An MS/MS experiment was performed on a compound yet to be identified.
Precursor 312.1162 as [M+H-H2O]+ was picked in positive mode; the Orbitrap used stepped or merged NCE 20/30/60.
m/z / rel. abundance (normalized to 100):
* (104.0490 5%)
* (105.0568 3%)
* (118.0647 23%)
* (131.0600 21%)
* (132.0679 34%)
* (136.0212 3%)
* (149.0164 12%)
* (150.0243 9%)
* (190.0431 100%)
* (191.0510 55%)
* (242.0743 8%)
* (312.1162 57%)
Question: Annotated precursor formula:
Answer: C17H18N3OS+
Question: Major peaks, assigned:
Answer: 191.0510 C9H9N3S+; 190.0431 C9H8N3S+; 132.0679 C8H8N2+
Question: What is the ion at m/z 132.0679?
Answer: C8H8N2+
Question: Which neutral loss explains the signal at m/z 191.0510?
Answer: C8H9O
Question: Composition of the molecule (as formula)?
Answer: C17H19N3O2S
Question: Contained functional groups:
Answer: amide; aniline nitrogen; benzene ring
Question: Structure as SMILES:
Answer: Cc1ccc(C)c(OCC(=O)NNC(=S)Nc2ccccc2)c1
Question: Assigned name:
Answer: 2-[(2,5-dimethylphenoxy)acetyl]-N-phenylhydrazinecarbothioamide
